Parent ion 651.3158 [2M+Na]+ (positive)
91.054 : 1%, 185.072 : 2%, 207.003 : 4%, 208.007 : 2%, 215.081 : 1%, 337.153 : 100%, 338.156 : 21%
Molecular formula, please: C18H22N2O3
Peak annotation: 337.153 C18H22N2NaO3+
What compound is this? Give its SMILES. COc1ccccc1CC(C)N(C)C(=O)c1cccnc1OC
Instrument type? Bruker timsTOF Pro 2
Energy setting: 60 eV
Collision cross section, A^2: 243.0
